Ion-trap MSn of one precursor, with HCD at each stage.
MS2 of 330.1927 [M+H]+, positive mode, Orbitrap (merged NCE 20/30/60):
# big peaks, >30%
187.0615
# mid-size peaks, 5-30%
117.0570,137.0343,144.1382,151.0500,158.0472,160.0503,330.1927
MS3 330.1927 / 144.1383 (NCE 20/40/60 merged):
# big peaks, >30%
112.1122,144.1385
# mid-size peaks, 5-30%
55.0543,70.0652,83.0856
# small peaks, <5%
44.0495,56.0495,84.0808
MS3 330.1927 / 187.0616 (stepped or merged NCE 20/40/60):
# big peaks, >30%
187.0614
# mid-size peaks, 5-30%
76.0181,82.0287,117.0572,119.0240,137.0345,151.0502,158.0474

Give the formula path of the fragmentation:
C17H24N5O2+, minus C9H6N4O gives C8H18NO+
C17H24N5O2+, minus C8H17NO gives C9H7N4O+
Question: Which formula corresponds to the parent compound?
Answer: C17H23N5O2
Question: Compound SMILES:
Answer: COCC1(C)CCN(C(=O)Nc2ccc(-n3cccn3)nc2)CC1
